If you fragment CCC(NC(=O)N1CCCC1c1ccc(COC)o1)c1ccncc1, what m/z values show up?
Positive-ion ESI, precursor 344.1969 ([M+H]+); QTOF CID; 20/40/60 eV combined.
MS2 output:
strong (>30%): 312.171 [C18H22N3O2+] 150.092 [C9H12NO+] 122.098 [C8H12N+] 120.082 [C8H10N+]
medium (5-30%): 193.098 [C10H13N2O2+] 163.088 [C9H11N2O+] 148.077 [C9H10NO+] 134.050 [C7H6N2O+] 133.066 [C9H9O+] 94.066 [C6H8N+]
weak (<5%): 344.198 [C19H26N3O3+] 176.072 [C10H10NO2+] 105.071 [C8H9+] 91.055 [C7H7+] 81.034 [C5H5O+] 77.040 [C6H5+]
CCS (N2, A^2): 179.7
